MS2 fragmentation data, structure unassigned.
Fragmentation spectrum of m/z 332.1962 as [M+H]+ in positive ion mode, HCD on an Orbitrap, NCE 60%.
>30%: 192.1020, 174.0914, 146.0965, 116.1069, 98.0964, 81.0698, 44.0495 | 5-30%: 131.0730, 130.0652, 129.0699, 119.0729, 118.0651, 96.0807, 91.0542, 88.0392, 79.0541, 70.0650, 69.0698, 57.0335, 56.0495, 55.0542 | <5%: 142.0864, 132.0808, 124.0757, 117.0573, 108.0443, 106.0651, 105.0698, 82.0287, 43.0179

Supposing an [M+H]+ ion, M works out to 332.1962 - 1.0073 = 331.1889 Da.
Against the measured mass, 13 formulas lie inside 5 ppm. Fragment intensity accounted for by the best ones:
C12H26N7O2P +1.1 ppm, 81%
C18H25N3O3 -2.0 ppm, 100%
C11H22FN9O2 +2.6 ppm, 81%
Most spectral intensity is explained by C18H25N3O3; it sits at -2.0 ppm with RDBE 8.
Peak-by-peak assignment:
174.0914 C11H12NO+, loss of C7H14N2O2
146.0965 C10H12N+, loss of C8H14N2O3
116.1069 C6H14NO+, loss of C12H12N2O2
98.0964 C6H12N+, loss of C12H14N2O3
44.0495 C2H6N+, loss of C16H20N2O3
Fragment-to-structure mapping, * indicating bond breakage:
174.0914 *Cc1cccc(N2CCCC2=O)c1
116.1069 *N1CCCC(CO)C1
98.0964 *CC1CCCN(*)C1
Conclusion: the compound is O=C(NCc1cccc(N2CCCC2=O)c1)N1CCCC(CO)C1, formula C18H25N3O3.
WARNING: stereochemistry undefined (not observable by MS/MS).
